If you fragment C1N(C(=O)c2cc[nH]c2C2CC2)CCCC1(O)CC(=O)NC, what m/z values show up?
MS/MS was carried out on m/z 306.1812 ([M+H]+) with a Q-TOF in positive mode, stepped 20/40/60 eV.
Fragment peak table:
| m/z | rel. int. | ion |
|---|---|---|
| 77.0394 | 15 | C6H5+ |
| 79.0552 | 24 | C6H7+ |
| 96.0816 | 31 | C6H10N+ |
| 106.0660 | 100 | C7H8N+ |
| 134.0608 | 93 | C8H8NO+ |
| 155.1186 | 39 | C8H15N2O+ |
| 173.1293 | 93 | C8H17N2O2+ |
| 306.1833 | 11 | C16H24N3O3+ |
